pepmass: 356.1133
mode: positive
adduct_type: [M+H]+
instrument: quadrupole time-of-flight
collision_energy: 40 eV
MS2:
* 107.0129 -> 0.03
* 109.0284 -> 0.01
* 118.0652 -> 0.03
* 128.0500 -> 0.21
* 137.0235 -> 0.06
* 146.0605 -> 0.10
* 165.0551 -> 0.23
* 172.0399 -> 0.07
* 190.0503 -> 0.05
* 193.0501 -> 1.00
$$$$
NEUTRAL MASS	355.1056
PRECURSOR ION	C19H18NO6+
FRAGMENTS	193.0501 C10H9O4+, 165.0551 C9H9O3+, 128.0500 C9H6N+
FORMULA	C19H17NO6
RDBE	12
GROUPS	carboxylic acid, amide, methoxy, benzene ring
SMILES	COc1cc(C(=O)N2CCc3cc(C(=O)O)ccc32)cc2c1OCCO2
